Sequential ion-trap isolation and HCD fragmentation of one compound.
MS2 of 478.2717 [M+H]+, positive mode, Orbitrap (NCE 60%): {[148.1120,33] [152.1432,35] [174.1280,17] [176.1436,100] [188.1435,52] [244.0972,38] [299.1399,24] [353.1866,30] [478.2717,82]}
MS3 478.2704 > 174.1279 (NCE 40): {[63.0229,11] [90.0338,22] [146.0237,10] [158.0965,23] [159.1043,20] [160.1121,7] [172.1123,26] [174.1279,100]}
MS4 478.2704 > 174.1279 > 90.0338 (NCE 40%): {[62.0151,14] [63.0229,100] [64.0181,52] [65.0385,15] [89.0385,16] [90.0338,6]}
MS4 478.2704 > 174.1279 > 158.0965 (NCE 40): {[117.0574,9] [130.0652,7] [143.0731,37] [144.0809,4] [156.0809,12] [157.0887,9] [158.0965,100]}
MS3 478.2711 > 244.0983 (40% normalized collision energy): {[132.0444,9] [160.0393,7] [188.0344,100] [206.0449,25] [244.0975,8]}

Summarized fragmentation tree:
C28H36N3O4+ -(C16H20N2O4)-> C12H16N+ -(C6H12)-> C6H4N+
C28H36N3O4+ -(C16H20N2O4)-> C12H16N+ -(CH4)-> C11H12N+
C28H36N3O4+ -(C14H22N2O)-> C14H14NO3+
Question: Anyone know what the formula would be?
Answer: C28H35N3O4
Question: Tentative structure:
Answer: CC1CCN2CC34CC5(C(=O)Nc6c5ccc5c6C(=O)CC(C)(C)O5)C(C)(C)C3CC12C(=O)N4C
